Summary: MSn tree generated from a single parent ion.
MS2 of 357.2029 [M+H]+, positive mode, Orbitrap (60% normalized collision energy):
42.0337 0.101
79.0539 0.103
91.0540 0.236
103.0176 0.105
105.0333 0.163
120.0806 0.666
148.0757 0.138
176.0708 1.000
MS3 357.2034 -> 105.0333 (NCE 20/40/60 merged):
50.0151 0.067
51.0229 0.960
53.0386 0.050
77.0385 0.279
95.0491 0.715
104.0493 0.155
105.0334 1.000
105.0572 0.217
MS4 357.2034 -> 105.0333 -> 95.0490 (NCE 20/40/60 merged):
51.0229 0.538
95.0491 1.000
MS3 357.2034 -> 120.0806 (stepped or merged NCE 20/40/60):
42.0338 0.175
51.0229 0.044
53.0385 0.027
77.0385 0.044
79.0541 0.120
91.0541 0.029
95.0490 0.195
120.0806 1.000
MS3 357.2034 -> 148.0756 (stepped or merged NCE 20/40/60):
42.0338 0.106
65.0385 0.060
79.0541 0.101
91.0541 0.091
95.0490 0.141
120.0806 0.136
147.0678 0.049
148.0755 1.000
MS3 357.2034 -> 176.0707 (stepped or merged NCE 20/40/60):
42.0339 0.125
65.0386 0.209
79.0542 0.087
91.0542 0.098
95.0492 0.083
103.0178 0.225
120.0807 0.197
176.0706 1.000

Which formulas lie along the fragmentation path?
C18H25N6O2+ -(C11H20N6O)-> C7H5O+
C18H25N6O2+ -(C10H15N5O2)-> C8H10N+
C18H25N6O2+ -(C9H15N5O)-> C9H10NO+
C18H25N6O2+ -(C8H15N5)-> C10H10NO2+
Elemental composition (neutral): C18H24N6O2. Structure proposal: C(=O)(c1ccc(C(=O)N(C)C)cc1)N1CCC(c2nc(N)n(C)n2)CC1. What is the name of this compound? 4-[4-(5-imino-1-methyl-2,5-dihydro-1H-1,2,4-triazol-3-yl)piperidine-1-carbonyl]-N,N-dimethylbenzamide.
